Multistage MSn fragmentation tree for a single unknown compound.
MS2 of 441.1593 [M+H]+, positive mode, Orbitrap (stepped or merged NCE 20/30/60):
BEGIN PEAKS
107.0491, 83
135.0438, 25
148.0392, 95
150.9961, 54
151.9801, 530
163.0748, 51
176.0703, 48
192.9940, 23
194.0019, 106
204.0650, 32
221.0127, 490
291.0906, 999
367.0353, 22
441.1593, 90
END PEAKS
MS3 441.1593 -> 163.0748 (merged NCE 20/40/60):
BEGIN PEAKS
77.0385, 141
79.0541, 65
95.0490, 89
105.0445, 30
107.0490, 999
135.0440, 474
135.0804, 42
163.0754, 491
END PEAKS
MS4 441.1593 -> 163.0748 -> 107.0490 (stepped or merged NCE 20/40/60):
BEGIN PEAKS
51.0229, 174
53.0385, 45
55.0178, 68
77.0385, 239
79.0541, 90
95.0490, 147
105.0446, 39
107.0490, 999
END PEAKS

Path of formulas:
C22H25N4O4S+ -(C12H14N4O2S)-> C10H11O2+ -(C3H4O)-> C7H7O+
Question: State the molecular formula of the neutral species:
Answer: C22H24N4O4S
Question: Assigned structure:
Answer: n1(CC(=O)c2ccc(OCC)cc2)nc2n(CCC(C)C)c(=O)c3sccc3n2c1=O
